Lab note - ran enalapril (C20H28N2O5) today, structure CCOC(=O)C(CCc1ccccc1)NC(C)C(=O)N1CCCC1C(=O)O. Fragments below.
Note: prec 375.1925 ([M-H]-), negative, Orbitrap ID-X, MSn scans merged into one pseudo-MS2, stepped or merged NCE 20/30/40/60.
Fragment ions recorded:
strong (>30%): 114.056 [C5H8NO2-] 126.092 [C7H12NO-] 375.191 [C20H27N2O5-]
medium (5-30%): 91.055 [C7H7-] 170.082 [C8H12NO3-] 186.092 [C12H12NO-]
weak (<5%): 44.998 [CHO2-] 55.019 [C3H3O-]
